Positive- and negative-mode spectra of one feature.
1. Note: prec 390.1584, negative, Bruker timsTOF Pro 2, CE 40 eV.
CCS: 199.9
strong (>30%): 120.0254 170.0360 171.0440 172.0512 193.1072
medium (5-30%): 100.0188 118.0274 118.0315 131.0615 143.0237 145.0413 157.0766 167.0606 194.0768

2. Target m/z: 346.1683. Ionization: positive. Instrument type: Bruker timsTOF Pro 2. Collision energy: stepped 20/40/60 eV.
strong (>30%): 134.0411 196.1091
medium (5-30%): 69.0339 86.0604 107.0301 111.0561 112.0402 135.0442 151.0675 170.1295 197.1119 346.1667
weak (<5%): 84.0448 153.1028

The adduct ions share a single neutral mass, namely 345.1602 from 390.1584 as [M+HCOO]-, 345.1610 from 346.1683 as [M+H]+.
formula: C17H20FN5O2
fragments: from the [M+HCOO]- precursor, 172.0512 C9H6N3O-, 170.0360 C9H4N3O-, 145.0413 C8H5N2O-, 120.0254 C7H3FN-, 100.0188 C7H2N-
smiles: CC(C)c1noc(CCCNC(=O)NCc2ccc(C#N)cc2F)n1
